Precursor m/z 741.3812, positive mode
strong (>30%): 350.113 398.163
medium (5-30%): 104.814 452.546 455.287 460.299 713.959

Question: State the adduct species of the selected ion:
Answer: [2M+Na]+
Question: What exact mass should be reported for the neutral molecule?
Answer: 359.1957
Question: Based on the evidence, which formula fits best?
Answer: C18H25N5O3
Question: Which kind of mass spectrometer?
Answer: Bruker timsTOF Pro 2
Question: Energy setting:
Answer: 20 eV
Question: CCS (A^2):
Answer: 255.8
